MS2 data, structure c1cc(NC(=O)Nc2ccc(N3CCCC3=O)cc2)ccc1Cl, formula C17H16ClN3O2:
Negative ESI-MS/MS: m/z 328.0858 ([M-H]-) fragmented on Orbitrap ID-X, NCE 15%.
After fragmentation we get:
126.011 100
175.087 28
201.066 9
328.085 9 C17H15ClN3O2-
